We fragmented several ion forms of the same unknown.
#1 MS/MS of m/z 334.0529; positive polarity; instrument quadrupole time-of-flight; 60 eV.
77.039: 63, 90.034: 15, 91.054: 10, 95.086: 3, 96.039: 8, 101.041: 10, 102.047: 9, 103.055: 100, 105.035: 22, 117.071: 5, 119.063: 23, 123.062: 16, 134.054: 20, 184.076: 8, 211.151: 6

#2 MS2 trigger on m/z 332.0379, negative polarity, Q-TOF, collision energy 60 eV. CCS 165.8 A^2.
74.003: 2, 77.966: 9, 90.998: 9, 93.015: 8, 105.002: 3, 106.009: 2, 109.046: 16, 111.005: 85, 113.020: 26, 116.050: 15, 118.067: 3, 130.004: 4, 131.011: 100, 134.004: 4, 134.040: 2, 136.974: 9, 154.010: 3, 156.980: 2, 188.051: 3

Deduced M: 333.0456 from 334.0529 as [M+H]+, 333.0452 from 332.0379 as [M-H]-.
Question: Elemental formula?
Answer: C14H11F4NO2S
Question: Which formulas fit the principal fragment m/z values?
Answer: from the [M+H]+ precursor, 102.047 C8H6+; 91.054 C7H7+; 77.039 C6H5+
Question: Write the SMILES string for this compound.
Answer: c1(F)c(S(=O)(=O)NCCc2ccccc2F)ccc(F)c1F
